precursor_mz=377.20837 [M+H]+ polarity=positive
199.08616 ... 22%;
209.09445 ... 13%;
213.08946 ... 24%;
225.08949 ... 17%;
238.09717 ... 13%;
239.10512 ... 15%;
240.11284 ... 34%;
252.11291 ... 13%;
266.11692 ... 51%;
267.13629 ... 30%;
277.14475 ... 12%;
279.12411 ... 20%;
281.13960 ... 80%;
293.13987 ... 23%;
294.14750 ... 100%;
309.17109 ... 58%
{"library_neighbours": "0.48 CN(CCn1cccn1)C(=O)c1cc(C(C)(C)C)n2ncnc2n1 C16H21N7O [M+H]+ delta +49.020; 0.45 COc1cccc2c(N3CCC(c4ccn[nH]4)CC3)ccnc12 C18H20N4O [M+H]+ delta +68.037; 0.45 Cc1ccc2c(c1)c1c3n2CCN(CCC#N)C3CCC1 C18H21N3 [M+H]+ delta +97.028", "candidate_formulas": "C21H24N6O (-0.2 ppm), C15H31F3N2O3S (+0.9 ppm), C10H29FN8O4S (-1.5 ppm), C11H30FN6O5P (+3.1 ppm); 29 CHNOPSFCl formulas within 5 ppm", "formula": "C21H24N6O", "fragments": "309.17109 C18H21N4O+, 294.14750 C17H18N4O+, 281.13960 C16H17N4O+, 266.11692 C15H14N4O+, 240.11284 C14H14N3O+", "smiles": "COc1ccccc1-c1c(C)nn2c(NCCCn3ccnc3)cc(C)nc12", "instrument": "Orbitrap ID-X", "collision_energy": "NCE 60%"}
